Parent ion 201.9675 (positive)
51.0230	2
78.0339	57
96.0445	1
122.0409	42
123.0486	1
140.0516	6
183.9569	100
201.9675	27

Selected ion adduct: [M+H]+
Monoisotopic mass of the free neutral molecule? 200.9597
Formula: C5H5BBrNO2
Fragment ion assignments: 183.9569 C5H4BBrNO+; 122.0409 C5H5BNO2+; 78.0339 C5H4N+
Which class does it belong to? Pyridines and derivatives / Halopyridines
Deduced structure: Brc1ccc(B(O)O)cn1
Instrument: Orbitrap ID-X
CE: 45% (normalized)
